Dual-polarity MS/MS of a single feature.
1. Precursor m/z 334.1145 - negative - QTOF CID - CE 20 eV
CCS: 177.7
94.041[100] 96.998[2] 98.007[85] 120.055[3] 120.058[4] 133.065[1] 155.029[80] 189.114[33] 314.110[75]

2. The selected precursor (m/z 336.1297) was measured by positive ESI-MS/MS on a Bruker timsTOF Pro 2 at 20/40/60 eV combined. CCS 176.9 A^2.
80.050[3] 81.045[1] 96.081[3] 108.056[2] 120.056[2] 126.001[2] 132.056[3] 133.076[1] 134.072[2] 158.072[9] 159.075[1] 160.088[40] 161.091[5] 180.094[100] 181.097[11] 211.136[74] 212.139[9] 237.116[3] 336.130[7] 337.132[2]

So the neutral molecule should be 335.1218 from 334.1145 as [M-H]-, 335.1224 from 336.1297 as [M+H]+.
MolecularFormula: C15H18FN5OS
Annotate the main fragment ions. from the [M-H]- precursor, 314.110 C15H16N5OS-, 189.114 C10H13N4-, 155.029 C6H7N2OS-, 98.007 C4H4NS-, 94.041 C4H4N3-
Structure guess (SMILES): CN(CC1CC(F)CN1c1cccnn1)C(=O)Nc1ccsc1
